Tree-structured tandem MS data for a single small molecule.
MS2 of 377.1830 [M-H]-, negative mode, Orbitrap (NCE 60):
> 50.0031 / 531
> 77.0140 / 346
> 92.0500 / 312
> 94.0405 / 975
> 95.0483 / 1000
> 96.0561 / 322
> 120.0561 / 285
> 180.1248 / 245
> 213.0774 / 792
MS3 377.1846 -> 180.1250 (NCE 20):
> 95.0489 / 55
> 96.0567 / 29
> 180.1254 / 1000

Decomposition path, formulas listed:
C19H21N8O- -(C11H7N3O)-> C8H14N5-
- Give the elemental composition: C19H22N8O
- Structure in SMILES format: Cc1nc(CN2CCN(c3ccc(C(=O)Nc4ccccc4)nn3)CC2)n[nH]1
